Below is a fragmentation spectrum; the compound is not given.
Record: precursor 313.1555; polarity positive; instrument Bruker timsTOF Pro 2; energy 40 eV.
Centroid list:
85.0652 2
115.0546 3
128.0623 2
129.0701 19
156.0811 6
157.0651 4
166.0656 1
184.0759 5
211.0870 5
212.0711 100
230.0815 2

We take [M+H]+, so the intact neutral weighs 313.1555 - 1.0073 = 312.1482 Da.
Q: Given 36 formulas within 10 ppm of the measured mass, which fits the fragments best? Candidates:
C18H20N2O3 +2.7 ppm, 100%
C8H18F2N8O3 +3.9 ppm, 99%
C11H17FN8O2 +7.6 ppm, 99%
Since C18H20N2O3 explains more fragment intensity than any rival, it was chosen (+2.7 ppm, RDBE 10).
Diagnostic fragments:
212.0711 C13H10NO2+, loss of C5H11NO
211.0870 C13H11N2O+, loss of C5H10O2
184.0759 C12H10NO+, loss of C6H11NO2
156.0811 C11H10N+, loss of C7H11NO3
Structural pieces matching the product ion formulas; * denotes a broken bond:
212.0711 *C(=O)c1cc(-c2ccccc2)c(C)[nH]c1=O
184.0759 *c1cc(-c2ccccc2)c(C)[nH]c1=O
Taken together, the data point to Cc1[nH]c(=O)c(C(=O)NCC2CCCO2)cc1-c1ccccc1 (C18H20N2O3).
